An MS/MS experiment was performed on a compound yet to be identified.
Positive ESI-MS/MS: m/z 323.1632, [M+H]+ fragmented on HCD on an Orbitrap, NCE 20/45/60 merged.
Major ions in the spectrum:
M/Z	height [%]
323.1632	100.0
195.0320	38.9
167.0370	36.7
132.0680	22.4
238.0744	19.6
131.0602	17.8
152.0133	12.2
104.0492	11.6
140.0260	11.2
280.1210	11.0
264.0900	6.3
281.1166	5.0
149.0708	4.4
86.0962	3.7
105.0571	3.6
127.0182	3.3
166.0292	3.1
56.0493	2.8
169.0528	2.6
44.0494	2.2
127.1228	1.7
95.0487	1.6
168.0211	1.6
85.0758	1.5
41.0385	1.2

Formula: C16H23ClN4O
Smiles: CC(C)N1CCN(C(=O)c2cc(NC3CC3)ncc2Cl)CC1
